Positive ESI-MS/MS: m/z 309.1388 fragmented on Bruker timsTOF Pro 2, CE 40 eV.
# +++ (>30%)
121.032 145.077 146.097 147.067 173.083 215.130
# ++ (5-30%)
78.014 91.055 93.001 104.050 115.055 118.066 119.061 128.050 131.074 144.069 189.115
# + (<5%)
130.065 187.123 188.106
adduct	[M+H]+
formula	C14H20N4O2S
smiles	CCS(=O)(=O)CCn1nnc(-c2ccc(C(C)C)cc2)n1
